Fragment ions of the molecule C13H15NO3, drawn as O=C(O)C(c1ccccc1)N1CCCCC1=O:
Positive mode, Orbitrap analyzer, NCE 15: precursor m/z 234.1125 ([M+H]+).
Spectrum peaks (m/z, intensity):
234.1125 / 0.166 = C13H16NO3+ | 216.1019 / 0.214 = C13H14NO2+ | 188.1070 / 1.000 = C12H14NO+ | 135.0441 / 0.039 = C8H7O2+ | 100.0756 / 0.195 = C5H10NO+
